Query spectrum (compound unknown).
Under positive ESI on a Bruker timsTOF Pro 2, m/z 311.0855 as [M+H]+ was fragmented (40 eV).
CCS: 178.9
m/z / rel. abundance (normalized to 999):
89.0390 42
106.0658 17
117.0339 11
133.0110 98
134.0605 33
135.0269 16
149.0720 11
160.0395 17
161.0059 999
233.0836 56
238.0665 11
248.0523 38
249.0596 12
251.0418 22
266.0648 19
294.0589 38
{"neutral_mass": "310.0776", "precursor_ion": "C17H15N2O2S+", "fragments": "294.0589 C17H12NO2S+, 248.0523 C16H10NS+, 161.0059 C9H5OS+, 133.0110 C8H5S+, 89.0390 C7H5+", "neutral_losses": "H3N (ammonia) to 294.0589", "formula": "C17H14N2O2S", "rdbe": "12", "groups": "amide; benzene ring; thiophene", "smiles": "c12ccccc1c(C(=O)Nc1cc(C(N)=O)ccc1C)cs2", "name": "N-(5-carbamoyl-2-methylphenyl)-1-benzothiophene-3-carboxamide"}
